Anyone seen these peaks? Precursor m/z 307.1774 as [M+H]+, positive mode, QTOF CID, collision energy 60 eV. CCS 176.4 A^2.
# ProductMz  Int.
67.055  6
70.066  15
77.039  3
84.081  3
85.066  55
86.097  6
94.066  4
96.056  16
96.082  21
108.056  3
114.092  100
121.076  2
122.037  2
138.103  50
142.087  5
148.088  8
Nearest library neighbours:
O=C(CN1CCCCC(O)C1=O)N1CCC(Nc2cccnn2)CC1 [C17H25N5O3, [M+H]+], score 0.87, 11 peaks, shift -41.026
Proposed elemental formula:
C15H22N4O3
Major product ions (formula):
148.088 C8H10N3+; 138.103 C7H12N3+; 114.092 C6H12NO+; 96.082 C6H10N+; 96.056 C4H6N3+; 86.097 C5H12N+; 85.066 C5H9O+; 70.066 C4H8N+
Substructures:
amide; lactam; alcohol; pyrazole
Any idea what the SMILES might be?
O=C(CN1CCCCC(O)C1=O)Nc1cc2n(n1)CCCC2
Which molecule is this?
2-(3-hydroxy-2-oxoazepan-1-yl)-N-{4H,5H,6H,7H-pyrazolo[1,5-a]pyridin-2-yl}acetamide
